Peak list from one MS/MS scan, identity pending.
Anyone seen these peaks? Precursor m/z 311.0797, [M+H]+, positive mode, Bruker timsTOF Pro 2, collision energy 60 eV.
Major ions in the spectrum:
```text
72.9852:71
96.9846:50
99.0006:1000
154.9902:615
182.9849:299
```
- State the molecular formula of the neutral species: C14H15ClN2O4
- Resolved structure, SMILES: CC1CN(C(=O)c2cc(Cl)c3c(c2)OCO3)CC1C(N)=O
